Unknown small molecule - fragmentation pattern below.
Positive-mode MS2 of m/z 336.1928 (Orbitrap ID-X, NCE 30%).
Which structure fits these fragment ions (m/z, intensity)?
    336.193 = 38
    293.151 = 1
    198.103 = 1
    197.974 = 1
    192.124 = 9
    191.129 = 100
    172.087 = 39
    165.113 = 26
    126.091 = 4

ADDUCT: [M+H]+
FORMULA: C18H21N7
SMILES: CN(C)c1cc(N2CCN(c3ncnc4ccccc34)CC2)ncn1
